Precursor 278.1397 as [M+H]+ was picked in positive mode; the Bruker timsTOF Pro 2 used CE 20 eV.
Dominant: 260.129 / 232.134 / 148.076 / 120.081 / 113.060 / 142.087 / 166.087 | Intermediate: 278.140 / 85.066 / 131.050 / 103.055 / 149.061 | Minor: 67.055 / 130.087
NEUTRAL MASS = 277.1314
PRECURSOR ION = C15H20NO4+
FRAGMENTS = 260.129 C15H18NO3+; 232.134 C14H18NO2+; 166.087 C9H12NO2+; 148.076 C9H10NO+; 142.087 C7H12NO2+; 120.081 C8H10N+; 113.060 C6H9O2+; 85.066 C5H9O+
NEUTRAL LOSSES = H2O (water) to 260.129, CH2O2 (formic acid (or H2O + CO)) to 232.134
FORMULA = C15H19NO4
RDBE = 7
GROUPS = carboxylic acid; amide; benzene ring
SMILES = O=C(NCC(C(=O)O)c1ccccc1)C1CCCOC1
